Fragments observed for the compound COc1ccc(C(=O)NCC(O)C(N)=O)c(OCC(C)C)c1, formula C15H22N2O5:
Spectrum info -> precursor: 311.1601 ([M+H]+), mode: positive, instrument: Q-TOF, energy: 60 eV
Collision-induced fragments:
m/z (Th)	int
65.040	0.02
77.040	0.03
80.027	0.08
91.055	0.02
93.034	0.04
95.050	0.57
108.021	0.27
109.065	0.02
121.065	0.04
123.045	0.10
136.016	0.02
137.060	0.05
151.040	1.00
CCS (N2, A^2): 174.3
